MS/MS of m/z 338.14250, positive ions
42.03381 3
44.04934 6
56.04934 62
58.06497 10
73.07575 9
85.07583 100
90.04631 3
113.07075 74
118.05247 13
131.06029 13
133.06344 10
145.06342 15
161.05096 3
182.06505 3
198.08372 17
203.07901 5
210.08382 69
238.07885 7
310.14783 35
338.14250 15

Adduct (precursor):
[M+H]+
Provide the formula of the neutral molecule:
C15H17F2N5O2
Functional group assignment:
amide, lactam, tertiary amine, benzene ring, piperazine, pyrazole
Structure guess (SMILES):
O=C1CN(CC(=O)Nc2nn(CC(F)F)c3ccccc23)CCN1
Which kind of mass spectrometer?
Orbitrap ID-X, MSn scans merged into one pseudo-MS2
CE:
merged NCE 20/30/40/60
